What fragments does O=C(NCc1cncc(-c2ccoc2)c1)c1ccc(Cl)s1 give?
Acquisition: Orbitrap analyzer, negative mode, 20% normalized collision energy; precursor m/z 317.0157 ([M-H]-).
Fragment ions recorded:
m/z, Abund, annotation
80.980, 2, C4HS-
116.956, 100, C4H2ClS-
169.040, 2, 
171.055, 9, C10H7N2O-
199.050, 38, C11H7N2O2-
281.038, 3, C15H9N2O2S-
317.015, 21, C15H10ClN2O2S-
